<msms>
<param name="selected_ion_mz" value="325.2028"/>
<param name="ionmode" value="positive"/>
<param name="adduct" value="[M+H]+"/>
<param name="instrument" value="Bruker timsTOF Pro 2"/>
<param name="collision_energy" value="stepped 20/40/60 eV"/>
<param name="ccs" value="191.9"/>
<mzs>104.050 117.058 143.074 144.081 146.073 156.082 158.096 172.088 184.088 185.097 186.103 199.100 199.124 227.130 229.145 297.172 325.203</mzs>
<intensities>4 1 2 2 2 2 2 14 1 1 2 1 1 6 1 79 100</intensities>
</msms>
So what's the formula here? C19H24N4O. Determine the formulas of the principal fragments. 297.172 C17H21N4O+; 227.130 C13H15N4+; 172.088 C10H10N3+; 104.050 C7H6N+. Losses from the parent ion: C2H4 (ethylene) to 297.172. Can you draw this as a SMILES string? CC1(C(=O)N2CCC(c3cc(-c4ccncc4)[nH]n3)CC2)CCC1.
